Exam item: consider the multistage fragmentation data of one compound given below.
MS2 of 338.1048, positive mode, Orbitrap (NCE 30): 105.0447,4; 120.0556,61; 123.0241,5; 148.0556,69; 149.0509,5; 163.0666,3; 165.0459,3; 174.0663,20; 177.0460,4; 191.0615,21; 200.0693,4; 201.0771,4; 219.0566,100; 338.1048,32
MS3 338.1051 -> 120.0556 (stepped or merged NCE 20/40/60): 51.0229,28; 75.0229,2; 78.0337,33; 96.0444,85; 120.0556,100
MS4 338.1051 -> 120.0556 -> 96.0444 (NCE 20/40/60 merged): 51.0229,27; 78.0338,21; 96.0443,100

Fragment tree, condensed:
C17H13FN5O2+ -(C11H7FN2O2)-> C6H6N3+
Question: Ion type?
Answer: [M+H]+
Question: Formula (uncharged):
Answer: C17H12FN5O2
Question: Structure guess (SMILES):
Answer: Fc1ccccc1-c1nnc(CCc2nc(-c3ccccn3)no2)o1
